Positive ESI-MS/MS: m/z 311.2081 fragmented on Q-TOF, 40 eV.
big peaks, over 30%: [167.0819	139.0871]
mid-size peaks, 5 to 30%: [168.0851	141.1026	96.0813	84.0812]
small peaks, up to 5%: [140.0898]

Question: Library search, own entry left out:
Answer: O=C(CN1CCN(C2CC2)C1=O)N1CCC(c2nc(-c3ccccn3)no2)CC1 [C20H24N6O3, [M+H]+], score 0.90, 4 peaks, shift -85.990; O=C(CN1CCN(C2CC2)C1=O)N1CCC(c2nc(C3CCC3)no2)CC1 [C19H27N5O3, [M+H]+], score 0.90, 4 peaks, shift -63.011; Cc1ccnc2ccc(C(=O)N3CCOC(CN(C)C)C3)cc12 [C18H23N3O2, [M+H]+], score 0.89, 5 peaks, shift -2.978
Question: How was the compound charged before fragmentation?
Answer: [M+H]+
Question: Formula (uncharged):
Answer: C15H26N4O3
Question: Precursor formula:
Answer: C15H27N4O3+
Question: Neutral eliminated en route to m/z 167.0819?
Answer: C7H16N2O
Question: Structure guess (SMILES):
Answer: CCNC(=O)NC(=O)CN1CCCCC1C(=O)N1CCCC1
